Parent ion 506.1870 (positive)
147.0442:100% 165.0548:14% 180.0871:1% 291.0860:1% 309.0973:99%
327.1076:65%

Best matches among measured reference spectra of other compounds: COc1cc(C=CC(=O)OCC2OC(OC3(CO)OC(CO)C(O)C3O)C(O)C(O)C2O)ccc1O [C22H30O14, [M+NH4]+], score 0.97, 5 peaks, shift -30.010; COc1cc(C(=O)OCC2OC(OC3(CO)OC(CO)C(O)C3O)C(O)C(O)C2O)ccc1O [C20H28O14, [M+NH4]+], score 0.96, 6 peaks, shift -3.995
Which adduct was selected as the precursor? [M+NH4]+
Give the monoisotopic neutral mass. 488.1530
Candidate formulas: C21H28O13 (+0.4 ppm), C19H30ClN6O3PS (+1.1 ppm), C22H30ClFN2O5S (-3.3 ppm), C18H33Cl2F3O7 (-4.9 ppm); 200 CHNOPSFCl formulas within 5 ppm
Deduce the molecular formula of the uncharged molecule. C21H28O13
Which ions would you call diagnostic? 147.0442 = coumaroyl acylium
Class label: Hydroxycinnamic acids and derivatives
Canonical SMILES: O=C(C=Cc1ccc(O)cc1)OCC1OC(OC2(CO)OC(CO)C(O)C2O)C(O)C(O)C1O
MS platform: Orbitrap ID-X
Energy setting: 15% (normalized)
